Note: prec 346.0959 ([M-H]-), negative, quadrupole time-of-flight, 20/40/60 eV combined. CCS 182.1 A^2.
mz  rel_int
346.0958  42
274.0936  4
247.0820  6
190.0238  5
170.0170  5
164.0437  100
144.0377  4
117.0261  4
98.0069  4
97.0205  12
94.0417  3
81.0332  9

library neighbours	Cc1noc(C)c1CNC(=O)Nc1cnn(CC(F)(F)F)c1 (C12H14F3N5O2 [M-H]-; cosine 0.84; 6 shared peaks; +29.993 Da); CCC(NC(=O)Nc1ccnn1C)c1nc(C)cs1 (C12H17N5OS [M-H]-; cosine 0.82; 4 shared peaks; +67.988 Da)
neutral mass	347.1028
candidate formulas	C11H19F2NO9 (+1.1 ppm), C13H16F3N5OS (+1.2 ppm), C16H15F2N5S (+4.5 ppm), C10H20F2N3O6P (-7.5 ppm), C8H23ClN7O2PS (-8.2 ppm); 79 CHNOPSFCl formulas within 10 ppm
formula	C13H16F3N5OS
fragments	247.0820 C9H10F3N4O-, 190.0238 C6H3F3N3O-, 170.0170 C6H2F2N3O-, 164.0437 C5H5F3N3-, 98.0069 C4H4NS-
name	3-[2-(5-methyl-1,3-thiazol-2-yl)propan-2-yl]-1-[1-(2,2,2-trifluoroethyl)-1H-pyrazol-4-yl]urea
smiles	Cc1cnc(C(C)(C)NC(=O)Nc2cnn(CC(F)(F)F)c2)s1
